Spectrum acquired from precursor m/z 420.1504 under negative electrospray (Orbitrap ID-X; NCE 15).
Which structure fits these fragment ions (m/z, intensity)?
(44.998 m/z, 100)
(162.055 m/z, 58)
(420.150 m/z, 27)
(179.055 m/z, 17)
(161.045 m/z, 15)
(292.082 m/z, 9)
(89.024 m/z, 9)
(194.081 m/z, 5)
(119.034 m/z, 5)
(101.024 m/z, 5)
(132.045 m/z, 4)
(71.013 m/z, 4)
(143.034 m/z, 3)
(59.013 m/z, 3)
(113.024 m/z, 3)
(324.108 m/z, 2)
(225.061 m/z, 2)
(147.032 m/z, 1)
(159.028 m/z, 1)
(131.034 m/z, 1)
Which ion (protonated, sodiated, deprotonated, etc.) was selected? [M+HCOO]-. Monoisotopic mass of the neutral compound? 375.1529. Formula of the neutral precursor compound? C16H25NO9. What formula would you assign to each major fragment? 179.055 C6H11O6-, 162.055 C9H8NO2-, 44.998 CHO2-. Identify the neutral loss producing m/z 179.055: C11H15NO5. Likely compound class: Organooxygen compounds. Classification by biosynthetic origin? Amino acids and Peptides > Amino acid glycosides. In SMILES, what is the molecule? C1(O)C(CO)OC(OC2CC(OC)C(OC)C(O)C2=CC#N)C(O)C1O. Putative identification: Simmondsin. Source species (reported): Simmondsia chinensis.
